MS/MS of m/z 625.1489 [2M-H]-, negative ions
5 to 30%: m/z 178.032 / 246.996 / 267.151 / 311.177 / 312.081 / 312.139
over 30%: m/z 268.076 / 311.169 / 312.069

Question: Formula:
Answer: C17H15NO3S
Question: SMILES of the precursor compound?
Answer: O=C(O)c1ccc(CNC(=O)C2CSc3ccccc32)cc1
Question: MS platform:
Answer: Bruker timsTOF Pro 2
Question: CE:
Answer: 20/40/60 eV combined
Question: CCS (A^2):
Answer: 238.8
